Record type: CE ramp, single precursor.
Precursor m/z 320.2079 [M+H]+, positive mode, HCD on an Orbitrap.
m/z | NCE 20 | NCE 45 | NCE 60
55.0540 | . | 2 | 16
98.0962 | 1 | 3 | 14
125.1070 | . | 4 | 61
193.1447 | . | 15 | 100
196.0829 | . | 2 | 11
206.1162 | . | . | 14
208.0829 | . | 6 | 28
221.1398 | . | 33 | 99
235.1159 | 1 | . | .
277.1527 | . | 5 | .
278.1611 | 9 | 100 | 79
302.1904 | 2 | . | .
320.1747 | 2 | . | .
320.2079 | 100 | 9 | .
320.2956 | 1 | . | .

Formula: C16H25N5O2
Smiles: Cn1c(=O)n(C)c(=O)c2c1nc(N1CCCCCC1)n2CCC
